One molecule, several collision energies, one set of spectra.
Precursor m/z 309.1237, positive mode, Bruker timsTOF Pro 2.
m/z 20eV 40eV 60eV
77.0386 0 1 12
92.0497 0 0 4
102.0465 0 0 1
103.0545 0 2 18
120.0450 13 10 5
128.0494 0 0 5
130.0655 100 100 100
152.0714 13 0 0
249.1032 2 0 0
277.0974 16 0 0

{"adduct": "[M+H]+", "fragments": "277.0974 C17H13N2O2+, 152.0714 C8H10NO2+, 130.0655 C9H8N+, 120.0450 C7H6NO+, 77.0386 C6H5+", "formula": "C18H16N2O3", "name": "methyl 2-[2-(1H-indol-3-yl)acetamido]benzoate", "smiles": "COC(=O)c1ccccc1NC(=O)Cc1c[nH]c2ccccc12"}
